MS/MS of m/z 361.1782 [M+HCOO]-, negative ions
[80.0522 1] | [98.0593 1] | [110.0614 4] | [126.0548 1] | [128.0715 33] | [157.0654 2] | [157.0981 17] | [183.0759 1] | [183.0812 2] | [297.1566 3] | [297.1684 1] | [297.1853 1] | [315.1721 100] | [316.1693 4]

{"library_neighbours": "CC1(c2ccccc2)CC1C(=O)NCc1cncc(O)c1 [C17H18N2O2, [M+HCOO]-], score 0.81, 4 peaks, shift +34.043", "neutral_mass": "316.1787", "candidate_formulas": "C17H29ClO3 (-1.7 ppm), C18H24N2O3 (+4.1 ppm), C16H26F2N2S (+4.8 ppm), C8H22F2N8O3 (+5.4 ppm); 26 CHNOPSFCl formulas within 10 ppm", "formula": "C18H24N2O3", "fragments": "315.1721 C18H23N2O3-; 157.0981 C7H13N2O2-; 128.0715 C6H10NO2-; 110.0614 C6H8NO-", "neutral_losses": "CH2O2 (formic acid from the adduct) to 315.1721", "smiles": "NC(=O)C1(CNC(=O)Cc2ccc3c(c2)CCC3)CCOCC1", "instrument": "Bruker timsTOF Pro 2", "collision_energy": "20/40/60 eV combined", "ccs": "188.7"}
